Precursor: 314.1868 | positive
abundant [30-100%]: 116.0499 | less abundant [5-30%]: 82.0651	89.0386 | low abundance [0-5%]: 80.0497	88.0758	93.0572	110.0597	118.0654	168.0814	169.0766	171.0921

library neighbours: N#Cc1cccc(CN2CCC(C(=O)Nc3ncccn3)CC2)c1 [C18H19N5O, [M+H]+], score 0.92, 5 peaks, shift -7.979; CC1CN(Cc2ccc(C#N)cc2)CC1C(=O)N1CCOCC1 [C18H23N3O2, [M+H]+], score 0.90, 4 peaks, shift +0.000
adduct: [M+H]+
neutral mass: 313.1790
formula: C18H23N3O2
fragments: 116.0499 C8H6N+, 89.0386 C7H5+, 88.0758 C4H10NO+, 82.0651 C5H8N+
groups: amide, tertiary amine, nitrile, benzene ring, piperidine, morpholine
smiles: C1COCCN1C(=O)C1CCN(Cc2ccccc2C#N)CC1
instrument: Bruker timsTOF Pro 2
collision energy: 60 eV
ccs: 174.0
